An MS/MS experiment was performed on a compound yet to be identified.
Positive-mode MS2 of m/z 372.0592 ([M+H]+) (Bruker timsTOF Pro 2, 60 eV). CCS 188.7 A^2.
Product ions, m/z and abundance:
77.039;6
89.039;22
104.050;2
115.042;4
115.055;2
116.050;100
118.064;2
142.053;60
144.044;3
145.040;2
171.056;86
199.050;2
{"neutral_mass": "371.0511", "precursor_ion": "C16H14N5O2S2+", "fragments": "171.056 C10H7N2O+; 142.053 C9H6N2+; 77.039 C6H5+", "diagnostic_ions": "77.039 = phenyl", "formula": "C16H13N5O2S2", "rdbe": "13", "groups": "amide; thioether; benzene ring", "smiles": "C=CCSc1nnc(NC(=O)c2nn(-c3ccccc3)ccc2=O)s1"}
